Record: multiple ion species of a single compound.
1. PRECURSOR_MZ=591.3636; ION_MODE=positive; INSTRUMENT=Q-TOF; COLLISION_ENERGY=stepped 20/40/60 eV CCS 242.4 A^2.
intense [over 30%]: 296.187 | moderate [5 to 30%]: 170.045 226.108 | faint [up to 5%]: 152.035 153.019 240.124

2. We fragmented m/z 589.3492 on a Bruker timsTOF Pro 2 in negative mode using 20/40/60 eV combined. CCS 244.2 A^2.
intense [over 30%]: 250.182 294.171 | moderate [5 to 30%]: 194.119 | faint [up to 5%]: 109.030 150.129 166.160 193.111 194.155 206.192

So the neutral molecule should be 295.1782 from 591.3636 as [2M+H]+; 295.1782 from 589.3492 as [2M-H]-.
1. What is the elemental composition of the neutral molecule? C16H25NO4
2. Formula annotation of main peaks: from the [2M-H]- precursor, 294.171 C16H24NO4-; 250.182 C15H24NO2-; 194.119 C11H16NO2-; 109.030 C6H5O2-
3. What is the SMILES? Cc1cc(C(=O)N(CC(C)C)CC(C)(C)C)oc1C(=O)O
